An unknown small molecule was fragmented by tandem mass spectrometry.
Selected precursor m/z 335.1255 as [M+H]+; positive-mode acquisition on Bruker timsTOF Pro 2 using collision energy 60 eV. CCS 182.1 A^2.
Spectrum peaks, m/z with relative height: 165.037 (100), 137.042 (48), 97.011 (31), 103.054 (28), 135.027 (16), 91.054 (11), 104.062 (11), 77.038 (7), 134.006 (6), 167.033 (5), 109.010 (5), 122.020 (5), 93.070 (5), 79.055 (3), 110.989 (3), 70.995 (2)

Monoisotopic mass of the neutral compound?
334.1174
Identify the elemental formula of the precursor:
C17H23N2OS2+
MS2 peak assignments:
165.037 C9H9OS+; 137.042 C8H9S+; 135.027 C8H7S+; 134.006 C7H4NS+; 122.020 C7H6S+; 110.989 C5H3OS+; 109.010 C6H5S+; 97.011 C5H5S+
Determine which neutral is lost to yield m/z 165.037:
C8H14N2S
What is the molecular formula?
C17H22N2OS2
Annotated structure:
CN(C)C(CNC(=O)c1csc2c1CCCC2)c1cccs1
